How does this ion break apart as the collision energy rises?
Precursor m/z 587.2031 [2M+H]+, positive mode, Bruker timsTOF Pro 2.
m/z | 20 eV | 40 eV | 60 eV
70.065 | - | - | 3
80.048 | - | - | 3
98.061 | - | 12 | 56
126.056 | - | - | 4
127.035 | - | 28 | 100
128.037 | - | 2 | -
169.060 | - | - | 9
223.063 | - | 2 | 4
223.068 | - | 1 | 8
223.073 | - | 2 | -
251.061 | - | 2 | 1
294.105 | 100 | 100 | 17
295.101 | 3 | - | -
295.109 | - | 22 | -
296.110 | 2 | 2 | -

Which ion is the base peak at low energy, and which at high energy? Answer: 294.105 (C14H14F2N3O2+) and 127.035 (C7H5F2+), respectively.
{"formula": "C14H13F2N3O2", "smiles": "CN1CC(c2nc(Cc3ccc(F)cc3F)no2)CC1=O"}
